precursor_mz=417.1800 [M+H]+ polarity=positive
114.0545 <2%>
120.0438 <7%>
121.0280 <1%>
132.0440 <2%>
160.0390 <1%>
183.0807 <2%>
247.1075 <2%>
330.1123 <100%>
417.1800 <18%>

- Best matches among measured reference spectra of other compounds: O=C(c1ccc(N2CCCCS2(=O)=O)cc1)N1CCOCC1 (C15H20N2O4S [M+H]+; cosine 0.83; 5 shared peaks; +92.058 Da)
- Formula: C25H24N2O4
- Proposed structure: O=C(COc1ccc(-c2ccccc2)cc1)Nc1ccc(C(=O)N2CCOCC2)cc1
- What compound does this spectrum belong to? 2-(biphenyl-4-yloxy)-N-[4-(morpholin-4-ylcarbonyl)phenyl]acetamide
- Instrument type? Orbitrap ID-X
- Which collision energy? NCE 30%
